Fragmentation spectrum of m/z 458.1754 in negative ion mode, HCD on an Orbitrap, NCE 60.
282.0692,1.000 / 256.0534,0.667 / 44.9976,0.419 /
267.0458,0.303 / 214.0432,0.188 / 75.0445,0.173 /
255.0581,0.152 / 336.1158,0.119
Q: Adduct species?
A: [M+HCOO]-
Q: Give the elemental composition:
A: C22H27N3O3S
Q: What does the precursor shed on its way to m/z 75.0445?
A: C20H21N3O3S
Q: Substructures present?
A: methoxy, benzene ring, pyridine, thiazole
Q: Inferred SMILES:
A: COCCOC1CCC(Nc2cc(=O)n(C)c3ccc(-c4cncs4)cc23)CC1
Q: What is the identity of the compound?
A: CD38 inhibitor 1
